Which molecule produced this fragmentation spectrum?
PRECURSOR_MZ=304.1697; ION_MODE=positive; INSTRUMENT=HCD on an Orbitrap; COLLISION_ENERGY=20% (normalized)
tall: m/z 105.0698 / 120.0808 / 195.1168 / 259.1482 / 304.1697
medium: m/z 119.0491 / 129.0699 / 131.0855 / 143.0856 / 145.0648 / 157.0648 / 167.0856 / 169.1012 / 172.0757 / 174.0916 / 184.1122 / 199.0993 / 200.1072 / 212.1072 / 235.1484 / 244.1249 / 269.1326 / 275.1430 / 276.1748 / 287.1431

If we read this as [M+H]+, the neutral should be 304.1697 - 1.0073 = 303.1624 Da.
Candidate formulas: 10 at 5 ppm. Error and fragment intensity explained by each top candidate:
C21H21NO +0.4 ppm, 98%
C11H19F2N7O +1.7 ppm, 78%
C18H22FNO2 -3.4 ppm, 81%
Looks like C21H21NO is the answer: fragments fit, +0.4 ppm, RDBE 12.
Explained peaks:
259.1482 C20H19+, loss of CH3NO
212.1072 C14H14NO+, loss of C7H8
174.0916 C11H12NO+, loss of C10H10
157.0648 C11H9O+, loss of C10H13N
145.0648 C10H9O+, loss of C11H13N
143.0856 C11H11+, loss of C10H11NO
131.0855 C10H11+, loss of C11H11NO
The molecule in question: Ubiquitin Isopeptidase Inhibitor II, F6 (C21H21NO), SMILES c1cc(C)ccc1C=C1CNCC(=Cc2ccc(C)cc2)C1=O.
Alternative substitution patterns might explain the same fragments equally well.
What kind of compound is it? Piperidines / Piperidinones
